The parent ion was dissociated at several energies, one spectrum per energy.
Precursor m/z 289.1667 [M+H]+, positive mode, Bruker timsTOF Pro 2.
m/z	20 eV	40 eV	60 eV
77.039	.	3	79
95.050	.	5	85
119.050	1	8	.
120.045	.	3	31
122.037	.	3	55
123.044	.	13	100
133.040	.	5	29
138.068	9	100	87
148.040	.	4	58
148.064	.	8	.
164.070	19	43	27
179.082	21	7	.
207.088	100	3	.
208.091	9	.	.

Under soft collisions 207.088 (C9H11N4O2+) leads; under hard collisions 123.044 (C7H7O2+) leads.
Note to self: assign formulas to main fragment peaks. 207.088 C9H11N4O2+; 123.044 C7H7O2+; 95.050 C6H7O+; 77.039 C6H5+. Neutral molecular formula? C15H20N4O2. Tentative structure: COc1ccc(-c2nnn(CC3(C)CCC3)n2)cc1OC.
